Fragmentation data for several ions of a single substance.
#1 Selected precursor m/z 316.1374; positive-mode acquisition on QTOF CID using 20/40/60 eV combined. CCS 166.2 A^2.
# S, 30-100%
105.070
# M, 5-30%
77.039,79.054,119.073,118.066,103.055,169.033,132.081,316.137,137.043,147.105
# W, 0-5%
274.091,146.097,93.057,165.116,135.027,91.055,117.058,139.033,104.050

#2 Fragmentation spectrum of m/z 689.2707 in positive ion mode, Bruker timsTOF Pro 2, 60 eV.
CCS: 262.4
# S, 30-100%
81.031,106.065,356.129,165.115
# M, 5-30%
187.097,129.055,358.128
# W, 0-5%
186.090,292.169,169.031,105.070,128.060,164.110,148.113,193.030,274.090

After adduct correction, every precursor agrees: 333.1407 from 316.1374 as [M+H-H2O]+; 333.1407 from 689.2707 as [2M+Na]+.
1. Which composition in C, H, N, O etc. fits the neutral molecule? C18H23NO3S
2. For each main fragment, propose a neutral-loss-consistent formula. from the [M+H-H2O]+ precursor, 119.073 C8H9N+; 118.066 C8H8N+; 105.070 C8H9+; 79.054 C6H7+; 77.039 C6H5+
3. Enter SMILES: CCC(O)CN(c1ccccc1)S(=O)(=O)c1cc(C)ccc1C
